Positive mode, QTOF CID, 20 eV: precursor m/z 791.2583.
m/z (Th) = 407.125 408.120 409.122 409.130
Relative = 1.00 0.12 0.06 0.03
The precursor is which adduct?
[2M+Na]+
Exact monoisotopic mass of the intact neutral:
384.1355
MolecularFormula:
C17H24N2O6S
